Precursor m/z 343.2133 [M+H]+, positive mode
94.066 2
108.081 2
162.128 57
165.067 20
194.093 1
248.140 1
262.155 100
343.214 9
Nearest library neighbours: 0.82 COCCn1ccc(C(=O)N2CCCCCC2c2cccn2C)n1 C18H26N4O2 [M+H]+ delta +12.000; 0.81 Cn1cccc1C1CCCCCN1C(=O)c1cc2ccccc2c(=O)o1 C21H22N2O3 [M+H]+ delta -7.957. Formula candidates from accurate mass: C19H26N4O2 (+1.3 ppm), C12H23FN10O (+5.8 ppm), C16H32F2O3S (+5.8 ppm), C11H31ClN8S (-6.0 ppm); 34 CHNOPSFCl formulas within 10 ppm. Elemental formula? C19H26N4O2. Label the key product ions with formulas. 262.155 C14H20N3O2+, 165.067 C8H9N2O2+, 162.128 C11H16N+. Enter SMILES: CCCn1nc(C(=O)N2CCCCCC2c2cccn2C)ccc1=O. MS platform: Bruker timsTOF Pro 2. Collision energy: 20 eV. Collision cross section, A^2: 185.4.
